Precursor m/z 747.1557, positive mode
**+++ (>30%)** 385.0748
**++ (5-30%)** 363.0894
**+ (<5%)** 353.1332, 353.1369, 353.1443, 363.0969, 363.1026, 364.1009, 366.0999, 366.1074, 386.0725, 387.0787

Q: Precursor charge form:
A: [2M+Na]+
Q: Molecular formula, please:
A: C16H15FN4O3S
Q: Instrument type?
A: Bruker timsTOF Pro 2
Q: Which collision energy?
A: 20 eV
Q: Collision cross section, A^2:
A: 248.9
